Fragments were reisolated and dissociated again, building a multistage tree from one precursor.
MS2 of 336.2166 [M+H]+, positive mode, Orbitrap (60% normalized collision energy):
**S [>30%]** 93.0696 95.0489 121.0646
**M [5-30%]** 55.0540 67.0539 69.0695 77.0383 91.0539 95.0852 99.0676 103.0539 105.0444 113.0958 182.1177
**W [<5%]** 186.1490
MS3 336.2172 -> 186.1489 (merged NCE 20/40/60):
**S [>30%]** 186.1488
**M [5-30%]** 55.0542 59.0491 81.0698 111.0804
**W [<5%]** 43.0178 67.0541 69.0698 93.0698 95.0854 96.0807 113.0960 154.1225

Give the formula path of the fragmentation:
C19H30NO4+ -(C9H10O2)-> C10H20NO2+
So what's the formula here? C19H29NO4
Write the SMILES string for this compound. COCCN(CC1(C)CCOCC1)C(=O)C(C)Oc1ccccc1
